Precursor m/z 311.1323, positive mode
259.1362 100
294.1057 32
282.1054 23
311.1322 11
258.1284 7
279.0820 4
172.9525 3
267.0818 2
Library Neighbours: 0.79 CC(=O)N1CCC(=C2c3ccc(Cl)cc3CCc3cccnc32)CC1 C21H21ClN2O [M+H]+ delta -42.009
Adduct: [M+H]+
Neutral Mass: 310.1237
Formula: C19H19ClN2
Precursor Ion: C19H20ClN2+
Neutral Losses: H3N (ammonia) to 294.1057
Class: Organoheterocyclic compounds / Benzocycloheptapyridines
Name: Desloratadine
Smiles: Clc1ccc2c(c1)CCc1cccnc1C2=C1CCNCC1
Instrument: Orbitrap ID-X
Collision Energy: 30% (normalized)
